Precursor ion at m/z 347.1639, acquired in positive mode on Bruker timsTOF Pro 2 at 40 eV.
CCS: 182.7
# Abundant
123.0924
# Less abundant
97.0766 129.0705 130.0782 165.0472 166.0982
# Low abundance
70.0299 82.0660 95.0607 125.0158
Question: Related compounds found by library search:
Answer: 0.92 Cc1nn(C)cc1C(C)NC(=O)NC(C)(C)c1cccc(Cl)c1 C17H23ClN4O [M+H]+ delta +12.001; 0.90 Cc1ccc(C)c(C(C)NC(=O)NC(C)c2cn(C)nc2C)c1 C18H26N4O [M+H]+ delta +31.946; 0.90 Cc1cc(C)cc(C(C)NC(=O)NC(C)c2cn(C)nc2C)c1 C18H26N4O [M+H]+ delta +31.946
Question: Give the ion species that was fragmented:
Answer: [M+H]+
Question: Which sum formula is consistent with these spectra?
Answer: C18H23ClN4O
Question: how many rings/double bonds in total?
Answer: 9
Question: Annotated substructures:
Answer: urea; benzene ring; pyrazole; aryl chloride
Question: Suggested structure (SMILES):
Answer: Cc1nn(C)cc1C(C)NC(=O)NC(c1ccc(Cl)cc1)C1CC1
